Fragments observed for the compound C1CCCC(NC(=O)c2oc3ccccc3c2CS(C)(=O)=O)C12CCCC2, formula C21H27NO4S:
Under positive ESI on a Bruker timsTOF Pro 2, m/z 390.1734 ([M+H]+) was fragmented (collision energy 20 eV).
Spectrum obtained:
dominant:
254.0486, 310.1805, 390.1737
intermediate:
174.0558, 237.0224
minor:
81.0701, 137.1330
